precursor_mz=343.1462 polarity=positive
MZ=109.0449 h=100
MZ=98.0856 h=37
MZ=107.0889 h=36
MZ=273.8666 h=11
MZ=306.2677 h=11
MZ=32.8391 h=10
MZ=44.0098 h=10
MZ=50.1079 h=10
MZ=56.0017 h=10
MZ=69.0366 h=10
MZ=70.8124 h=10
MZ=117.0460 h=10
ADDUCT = [M+H]+
FORMULA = C19H19FN2O3
FRAGMENTS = 109.0449 C7H6F+
DIAGNOSTIC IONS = 109.0449 = fluorobenzyl
GROUPS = amide; methoxy; benzene ring; aryl fluoride
SMILES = COc1ccc(NC(=O)c2cc(F)ccc2C)c(C(=O)NC2CC2)c1
INSTRUMENT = Bruker timsTOF Pro 2
COLLISION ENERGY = 60 eV
CCS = 259.4
